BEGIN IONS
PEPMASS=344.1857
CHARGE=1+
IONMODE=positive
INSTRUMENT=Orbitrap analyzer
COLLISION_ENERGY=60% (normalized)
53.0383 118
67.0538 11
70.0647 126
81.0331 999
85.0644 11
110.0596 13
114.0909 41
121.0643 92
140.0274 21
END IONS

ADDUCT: [M+H]+
NEUTRAL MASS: 343.1784
CANDIDATE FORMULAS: C20H25NO4 (+0.2 ppm), C14H31Cl2N3O2 (-2.6 ppm), C13H22F5N5 (-3.2 ppm), C21H26FNS (+4.2 ppm); 18 CHNOPSFCl formulas within 5 ppm
FORMULA: C20H25NO4
GROUPS: amide, methoxy, benzene ring, furan
SMILES: COc1ccc(CCC(=O)N(Cc2ccco2)C2CCOCC2)cc1
